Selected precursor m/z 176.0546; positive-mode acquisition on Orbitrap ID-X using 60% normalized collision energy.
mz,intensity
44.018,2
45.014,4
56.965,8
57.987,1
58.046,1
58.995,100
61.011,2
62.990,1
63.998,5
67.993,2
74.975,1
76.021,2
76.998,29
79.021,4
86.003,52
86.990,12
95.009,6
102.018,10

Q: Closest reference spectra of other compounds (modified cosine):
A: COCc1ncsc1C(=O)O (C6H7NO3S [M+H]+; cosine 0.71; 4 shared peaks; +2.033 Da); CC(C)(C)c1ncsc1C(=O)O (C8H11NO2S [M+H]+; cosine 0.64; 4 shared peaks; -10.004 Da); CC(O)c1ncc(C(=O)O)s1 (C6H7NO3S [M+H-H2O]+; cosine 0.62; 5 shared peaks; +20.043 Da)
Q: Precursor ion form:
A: [M+H-H2O]+
Q: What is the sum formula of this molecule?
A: C5H12BNO4S
Q: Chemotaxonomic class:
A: Carboxylic acids and derivatives / Amino acids, peptides, and analogues
Q: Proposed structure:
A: NC(CSCCB(O)O)C(=O)O
Q: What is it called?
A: S-(2-boronoethyl)-L-cysteine
